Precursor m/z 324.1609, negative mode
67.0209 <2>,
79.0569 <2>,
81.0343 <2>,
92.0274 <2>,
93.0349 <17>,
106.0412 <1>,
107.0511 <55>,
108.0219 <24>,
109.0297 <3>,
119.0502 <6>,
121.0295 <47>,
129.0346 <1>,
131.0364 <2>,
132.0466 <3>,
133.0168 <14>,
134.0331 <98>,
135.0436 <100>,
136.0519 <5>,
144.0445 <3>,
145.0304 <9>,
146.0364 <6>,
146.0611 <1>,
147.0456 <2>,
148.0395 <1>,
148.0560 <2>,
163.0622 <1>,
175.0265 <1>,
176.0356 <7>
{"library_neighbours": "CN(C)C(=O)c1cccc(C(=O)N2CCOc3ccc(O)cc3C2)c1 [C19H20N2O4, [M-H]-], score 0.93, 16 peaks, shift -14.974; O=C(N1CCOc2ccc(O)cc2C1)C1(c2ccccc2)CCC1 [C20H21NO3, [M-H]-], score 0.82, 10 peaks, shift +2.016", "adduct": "[M-H]-", "neutral_mass": "325.1678", "formula": "C20H23NO3", "fragments": "176.0356 C9H6NO3-; 145.0304 C9H5O2-; 135.0436 C8H7O2-; 133.0168 C7H3NO2-; 121.0295 C7H5O2-; 108.0219 C6H4O2-; 107.0511 C7H7O-; 93.0349 C6H5O-", "smiles": "CCCC(C(=O)N1CCOc2ccc(O)cc2C1)c1ccccc1", "instrument": "Bruker timsTOF Pro 2", "collision_energy": "60 eV", "ccs": "182.3"}
